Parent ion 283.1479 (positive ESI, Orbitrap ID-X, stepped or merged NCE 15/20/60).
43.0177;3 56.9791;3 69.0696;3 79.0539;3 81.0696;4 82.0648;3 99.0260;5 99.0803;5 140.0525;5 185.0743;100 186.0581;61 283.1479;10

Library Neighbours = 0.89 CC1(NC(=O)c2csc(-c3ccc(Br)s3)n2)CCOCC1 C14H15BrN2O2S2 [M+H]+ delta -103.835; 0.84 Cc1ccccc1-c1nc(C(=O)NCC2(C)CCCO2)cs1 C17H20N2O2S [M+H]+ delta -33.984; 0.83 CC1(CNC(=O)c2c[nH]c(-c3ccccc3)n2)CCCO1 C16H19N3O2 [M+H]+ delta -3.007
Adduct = [M+H]+
Formula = C14H22N2O2S
Smiles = CC(C)Cc1nc(C(=O)NC2(C)CCOCC2)cs1
